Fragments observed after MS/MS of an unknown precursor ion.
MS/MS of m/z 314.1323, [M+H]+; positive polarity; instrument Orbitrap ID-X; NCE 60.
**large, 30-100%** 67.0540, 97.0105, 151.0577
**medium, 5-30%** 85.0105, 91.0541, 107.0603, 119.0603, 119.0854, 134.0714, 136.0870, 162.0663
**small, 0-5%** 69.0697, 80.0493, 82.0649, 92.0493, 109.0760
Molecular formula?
C17H19N3OS
2D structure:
O=C(N1CCc2ncncc2C1)C1(c2cccs2)CCCC1
